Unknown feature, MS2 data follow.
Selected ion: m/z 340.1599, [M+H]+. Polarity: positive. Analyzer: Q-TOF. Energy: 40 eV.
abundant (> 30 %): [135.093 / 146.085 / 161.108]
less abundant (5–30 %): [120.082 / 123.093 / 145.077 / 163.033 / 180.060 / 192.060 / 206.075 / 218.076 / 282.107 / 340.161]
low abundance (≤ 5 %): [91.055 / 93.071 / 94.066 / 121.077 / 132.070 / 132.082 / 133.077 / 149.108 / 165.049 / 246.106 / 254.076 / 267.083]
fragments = 218.076 C11H12N3S+; 206.075 C10H12N3S+; 161.108 C10H13N2+; 146.085 C9H10N2+; 135.093 C8H11N2+
formula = C18H21N5S
smiles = Cc1nccc(C2CCCN(c3ncnc4sc(C)c(C)c34)C2)n1
name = 4-(1-{5,6-dimethylthieno[2,3-d]pyrimidin-4-yl}piperidin-3-yl)-2-methylpyrimidine
